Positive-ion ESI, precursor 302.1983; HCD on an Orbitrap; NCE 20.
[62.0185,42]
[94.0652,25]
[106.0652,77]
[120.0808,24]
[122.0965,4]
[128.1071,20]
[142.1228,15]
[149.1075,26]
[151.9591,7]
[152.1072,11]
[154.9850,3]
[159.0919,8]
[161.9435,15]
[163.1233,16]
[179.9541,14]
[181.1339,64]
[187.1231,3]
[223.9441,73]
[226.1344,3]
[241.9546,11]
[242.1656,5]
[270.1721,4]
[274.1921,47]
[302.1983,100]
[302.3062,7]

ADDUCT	[M+H]+
FORMULA	C16H23N5O
SMILES	COC1CCN(Cc2cn(CCc3ccccn3)nn2)CC1
